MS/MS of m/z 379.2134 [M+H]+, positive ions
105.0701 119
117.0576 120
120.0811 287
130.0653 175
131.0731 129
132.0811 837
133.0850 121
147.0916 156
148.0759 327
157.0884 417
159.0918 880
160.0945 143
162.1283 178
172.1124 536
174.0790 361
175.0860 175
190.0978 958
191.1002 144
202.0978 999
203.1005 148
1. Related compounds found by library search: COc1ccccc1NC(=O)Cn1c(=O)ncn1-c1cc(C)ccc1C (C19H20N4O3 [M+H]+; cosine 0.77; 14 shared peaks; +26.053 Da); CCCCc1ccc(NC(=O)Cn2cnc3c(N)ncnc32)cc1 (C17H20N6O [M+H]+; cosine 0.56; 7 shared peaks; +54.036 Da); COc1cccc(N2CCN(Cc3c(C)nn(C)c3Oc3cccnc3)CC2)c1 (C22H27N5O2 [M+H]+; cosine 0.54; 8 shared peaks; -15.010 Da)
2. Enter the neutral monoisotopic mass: 378.2056
3. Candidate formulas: C15H31F4N2O2P (+0.5 ppm), C22H26N4O2 (+1.4 ppm), C15H31N4O5P (+7.7 ppm); 52 CHNOPSFCl formulas within 10 ppm
4. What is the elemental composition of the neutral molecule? C22H26N4O2
5. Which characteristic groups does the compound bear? amide, benzene ring
6. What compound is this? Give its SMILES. Cc1ccc(C)c(-n2cnc(=O)n2CC(=O)Nc2c(C)cccc2C(C)C)c1
7. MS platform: Bruker timsTOF Pro 2
8. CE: 40 eV
9. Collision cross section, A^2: 201.4
